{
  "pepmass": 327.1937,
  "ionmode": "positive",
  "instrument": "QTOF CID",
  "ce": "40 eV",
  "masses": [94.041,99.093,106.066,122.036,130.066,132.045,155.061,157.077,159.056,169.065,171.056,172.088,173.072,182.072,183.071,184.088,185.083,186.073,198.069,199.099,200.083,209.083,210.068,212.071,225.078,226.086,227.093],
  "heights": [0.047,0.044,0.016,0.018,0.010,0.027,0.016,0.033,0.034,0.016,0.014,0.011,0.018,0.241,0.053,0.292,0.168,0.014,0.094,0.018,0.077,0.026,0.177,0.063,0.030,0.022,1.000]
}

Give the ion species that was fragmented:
[M+H]+
Molecular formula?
C17H22N6O
Key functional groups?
amide; tertiary amine; aniline nitrogen; benzene ring; piperazine
SMILES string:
CN1CCN(Cc2cccc(NC(=O)c3nccnc3N)c2)CC1
